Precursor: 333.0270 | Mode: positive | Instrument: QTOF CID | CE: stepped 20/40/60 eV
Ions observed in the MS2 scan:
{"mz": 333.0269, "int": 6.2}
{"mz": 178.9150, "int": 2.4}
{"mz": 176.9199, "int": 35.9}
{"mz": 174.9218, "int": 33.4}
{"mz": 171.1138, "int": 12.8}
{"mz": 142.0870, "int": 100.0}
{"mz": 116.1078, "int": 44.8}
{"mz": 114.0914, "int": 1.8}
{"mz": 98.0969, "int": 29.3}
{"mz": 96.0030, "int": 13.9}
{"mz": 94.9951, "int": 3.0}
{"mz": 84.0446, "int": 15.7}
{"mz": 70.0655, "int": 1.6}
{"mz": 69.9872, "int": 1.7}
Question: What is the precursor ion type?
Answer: [M+H]+
Question: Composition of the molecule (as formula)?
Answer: C12H17BrN2O2S
Question: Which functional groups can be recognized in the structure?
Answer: urea, morpholine, thiophene, aryl bromide
Question: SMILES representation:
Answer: CC1CN(C(=O)NCc2cc(Br)cs2)CC(C)O1
